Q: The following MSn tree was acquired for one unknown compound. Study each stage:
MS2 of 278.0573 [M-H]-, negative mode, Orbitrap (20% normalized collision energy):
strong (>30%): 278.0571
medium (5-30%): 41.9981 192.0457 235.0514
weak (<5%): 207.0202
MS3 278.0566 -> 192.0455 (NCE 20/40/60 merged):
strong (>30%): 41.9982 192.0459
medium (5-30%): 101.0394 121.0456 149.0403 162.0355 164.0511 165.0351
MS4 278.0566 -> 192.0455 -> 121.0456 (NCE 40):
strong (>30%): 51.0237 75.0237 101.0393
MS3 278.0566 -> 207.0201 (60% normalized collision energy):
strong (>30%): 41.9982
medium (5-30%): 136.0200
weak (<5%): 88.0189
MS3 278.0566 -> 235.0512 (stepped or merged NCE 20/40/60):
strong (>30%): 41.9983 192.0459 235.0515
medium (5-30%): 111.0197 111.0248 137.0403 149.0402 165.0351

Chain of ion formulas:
C12H9FN3O4- -(C2H2N2O2)-> C10H7FNO2- -(C2HNO2)-> C8H6F-
C12H9FN3O4- -(FH6NO2)-> C12H3N2O2-
C12H9FN3O4- -(CHNO)-> C11H8FN2O3-
- Top-ranked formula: C12H10FN3O4
- Which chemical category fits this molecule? Imidazolidines
- Substance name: Fidarestat
- Please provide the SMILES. NC(=O)C1CC2(NC(=O)NC2=O)c2cc(F)ccc2O1
